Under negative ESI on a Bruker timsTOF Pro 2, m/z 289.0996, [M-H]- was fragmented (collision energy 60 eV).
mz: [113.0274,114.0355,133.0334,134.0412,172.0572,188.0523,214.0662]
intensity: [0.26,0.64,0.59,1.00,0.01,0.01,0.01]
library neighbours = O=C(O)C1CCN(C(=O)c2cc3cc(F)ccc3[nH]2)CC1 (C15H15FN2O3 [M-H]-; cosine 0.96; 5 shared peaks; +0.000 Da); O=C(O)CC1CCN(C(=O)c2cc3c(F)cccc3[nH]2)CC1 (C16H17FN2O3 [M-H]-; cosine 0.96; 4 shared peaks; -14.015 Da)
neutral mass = 290.1067
formula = C15H15FN2O3
precursor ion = C15H14FN2O3-
fragments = 134.0412 C8H5FN-, 133.0334 C8H4FN-, 113.0274 C8H3N-
name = 1-(4-fluoro-1H-indole-2-carbonyl)piperidine-4-carboxylic acid
smiles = C1CN(C(=O)c2cc3c(F)cccc3[nH]2)CCC1C(=O)O
